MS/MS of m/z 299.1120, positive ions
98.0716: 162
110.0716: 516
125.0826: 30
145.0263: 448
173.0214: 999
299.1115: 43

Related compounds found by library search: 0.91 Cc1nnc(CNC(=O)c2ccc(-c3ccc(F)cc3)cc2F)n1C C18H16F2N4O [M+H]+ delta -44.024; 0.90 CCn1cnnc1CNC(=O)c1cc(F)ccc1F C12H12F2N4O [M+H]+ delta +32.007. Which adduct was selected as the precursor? [M+H]+. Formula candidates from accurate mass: C13H13F3N4O (+1.9 ppm), C11H10N10O (+2.7 ppm), C11H19FO8 (-5.6 ppm), C8H20ClN6O2P (-8.9 ppm); 38 CHNOPSFCl formulas within 10 ppm. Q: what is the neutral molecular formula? C13H13F3N4O. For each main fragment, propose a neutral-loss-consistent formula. 173.0214 C8H4F3O+, 145.0263 C7H4F3+, 110.0716 C5H8N3+. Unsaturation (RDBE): 8. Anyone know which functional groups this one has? amide, benzene ring, trifluoromethyl. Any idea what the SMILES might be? Cc1nnc(CNC(=O)c2ccc(C(F)(F)F)cc2)n1C. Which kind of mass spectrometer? Bruker timsTOF Pro 2. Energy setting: 40 eV. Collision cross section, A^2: 169.7.
